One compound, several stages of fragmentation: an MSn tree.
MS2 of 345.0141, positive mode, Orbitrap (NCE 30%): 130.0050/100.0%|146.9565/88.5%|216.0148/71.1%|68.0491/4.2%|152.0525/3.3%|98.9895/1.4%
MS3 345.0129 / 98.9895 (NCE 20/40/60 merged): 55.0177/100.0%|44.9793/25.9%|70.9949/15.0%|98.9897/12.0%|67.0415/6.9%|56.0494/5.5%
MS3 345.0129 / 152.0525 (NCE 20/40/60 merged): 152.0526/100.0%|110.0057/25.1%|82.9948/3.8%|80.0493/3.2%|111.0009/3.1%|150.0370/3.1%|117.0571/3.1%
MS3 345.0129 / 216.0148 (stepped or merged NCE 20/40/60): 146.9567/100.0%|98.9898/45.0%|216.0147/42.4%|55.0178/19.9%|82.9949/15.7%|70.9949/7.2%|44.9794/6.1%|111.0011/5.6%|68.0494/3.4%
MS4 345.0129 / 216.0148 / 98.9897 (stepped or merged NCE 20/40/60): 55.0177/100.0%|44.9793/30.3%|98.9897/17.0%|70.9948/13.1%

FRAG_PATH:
C13H14ClN2O3S2+, minus C5H4ClNO gives C8H10NO2S2+
What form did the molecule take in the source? [M+H]+. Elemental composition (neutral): C13H13ClN2O3S2. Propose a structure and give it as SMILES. O=S(=O)(c1cccs1)N1CCC(Oc2ccncc2Cl)C1.
